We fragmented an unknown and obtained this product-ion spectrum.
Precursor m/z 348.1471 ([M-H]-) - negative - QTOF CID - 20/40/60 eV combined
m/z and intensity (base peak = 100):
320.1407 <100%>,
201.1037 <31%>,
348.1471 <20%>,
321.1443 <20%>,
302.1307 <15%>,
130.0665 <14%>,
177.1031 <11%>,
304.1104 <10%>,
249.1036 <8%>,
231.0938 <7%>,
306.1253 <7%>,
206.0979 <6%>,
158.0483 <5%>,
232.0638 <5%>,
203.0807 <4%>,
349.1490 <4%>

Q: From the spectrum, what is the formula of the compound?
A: C19H19N5O2
Q: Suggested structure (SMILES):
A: CCNC(=O)c1ccc(NC(=O)c2ccccc2-n2ccnn2)c(C)c1
